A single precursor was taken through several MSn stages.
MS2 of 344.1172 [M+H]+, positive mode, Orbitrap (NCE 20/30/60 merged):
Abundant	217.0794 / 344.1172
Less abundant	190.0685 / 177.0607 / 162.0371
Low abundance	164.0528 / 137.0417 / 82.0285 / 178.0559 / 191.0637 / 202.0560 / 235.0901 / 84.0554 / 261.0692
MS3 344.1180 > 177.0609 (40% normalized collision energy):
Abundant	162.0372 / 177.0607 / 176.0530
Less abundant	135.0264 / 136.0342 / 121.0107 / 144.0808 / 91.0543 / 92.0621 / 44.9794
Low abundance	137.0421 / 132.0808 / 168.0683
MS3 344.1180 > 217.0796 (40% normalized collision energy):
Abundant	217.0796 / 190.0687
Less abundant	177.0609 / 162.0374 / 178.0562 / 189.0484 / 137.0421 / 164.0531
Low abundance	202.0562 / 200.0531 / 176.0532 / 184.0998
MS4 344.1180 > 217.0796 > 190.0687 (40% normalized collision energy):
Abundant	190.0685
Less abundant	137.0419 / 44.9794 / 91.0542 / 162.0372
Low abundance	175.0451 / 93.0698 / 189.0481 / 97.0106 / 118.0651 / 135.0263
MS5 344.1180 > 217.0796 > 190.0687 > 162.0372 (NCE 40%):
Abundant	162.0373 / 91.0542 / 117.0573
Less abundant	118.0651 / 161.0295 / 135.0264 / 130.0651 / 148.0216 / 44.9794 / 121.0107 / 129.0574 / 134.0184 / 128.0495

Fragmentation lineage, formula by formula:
C16H18N5O2S+ -(C4H5N3O2)-> C12H13N2S+ -(CHN)-> C11H12NS+ -(C2H4)-> C9H8NS+
1. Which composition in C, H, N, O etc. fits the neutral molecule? C16H17N5O2S
2. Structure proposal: Cc1ccc(C)c2sc(N3CC(OC(=O)c4cn(C)nn4)C3)nc12
